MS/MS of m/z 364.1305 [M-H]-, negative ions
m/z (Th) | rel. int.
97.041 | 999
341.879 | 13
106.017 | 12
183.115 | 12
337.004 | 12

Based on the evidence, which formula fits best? C20H19N3O4
Tentative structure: COC(=O)c1cccc(C(=O)NC(Cc2nc(C)no2)c2ccccc2)c1
Instrument: Bruker timsTOF Pro 2
Collision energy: 40 eV
CCS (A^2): 217.3
